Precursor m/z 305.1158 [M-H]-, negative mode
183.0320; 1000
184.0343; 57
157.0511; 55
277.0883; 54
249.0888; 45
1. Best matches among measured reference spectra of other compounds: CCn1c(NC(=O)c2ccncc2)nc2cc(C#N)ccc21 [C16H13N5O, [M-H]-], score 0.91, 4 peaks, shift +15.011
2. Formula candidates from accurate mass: C16H14N6O (+0.5 ppm), C10H21F3N2O3S (+1.9 ppm), C7H21Cl2FN8 (-6.4 ppm); 41 CHNOPSFCl formulas within 10 ppm
3. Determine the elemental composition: C16H14N6O
4. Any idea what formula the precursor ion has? C16H13N6O-
5. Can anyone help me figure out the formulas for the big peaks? 249.0888 C13H9N6-, 183.0320 C9H3N4O-, 157.0511 C8H5N4-
6. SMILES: CCn1c(NC(=O)c2cnc(C)cn2)nc2cc(C#N)ccc21
7. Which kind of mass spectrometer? Bruker timsTOF Pro 2
8. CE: 40 eV
9. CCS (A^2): 175.6
